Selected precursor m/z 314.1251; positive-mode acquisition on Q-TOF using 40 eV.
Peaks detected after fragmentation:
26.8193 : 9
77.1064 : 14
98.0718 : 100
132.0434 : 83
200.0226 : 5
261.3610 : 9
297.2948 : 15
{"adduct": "[M+H]+", "precursor_ion": "C15H16N5O3+", "formula": "C15H15N5O3", "rdbe": "11", "smiles": "Cc1cc(NC(=O)CCn2c(=O)[nH]c(=O)c3ccccc32)[nH]n1"}
